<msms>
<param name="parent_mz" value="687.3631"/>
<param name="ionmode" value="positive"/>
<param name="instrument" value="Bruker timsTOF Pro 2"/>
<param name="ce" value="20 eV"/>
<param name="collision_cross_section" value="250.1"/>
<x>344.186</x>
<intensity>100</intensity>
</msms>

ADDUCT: [2M+H]+
NEUTRAL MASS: 343.1784
FORMULA: C20H25NO4
FRAGMENTS: 344.186 C20H26NO4+
